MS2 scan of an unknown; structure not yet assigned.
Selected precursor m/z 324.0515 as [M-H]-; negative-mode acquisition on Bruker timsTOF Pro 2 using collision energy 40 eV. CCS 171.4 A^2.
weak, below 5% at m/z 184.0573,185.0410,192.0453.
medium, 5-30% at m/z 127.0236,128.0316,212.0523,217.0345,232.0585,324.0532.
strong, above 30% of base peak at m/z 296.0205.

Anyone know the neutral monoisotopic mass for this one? 325.0584
Best-matching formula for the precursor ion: C15H12F2NO3S-
Dominant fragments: 296.0205 C13H8F2NO3S-, 128.0316 C6H4F2N-
Name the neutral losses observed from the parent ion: C2H4 (ethylene) to 296.0205
Give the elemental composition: C15H13F2NO3S
Connectivity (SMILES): c1c(S(=O)(=O)Nc2cc(F)ccc2F)ccc2c1CCCO2
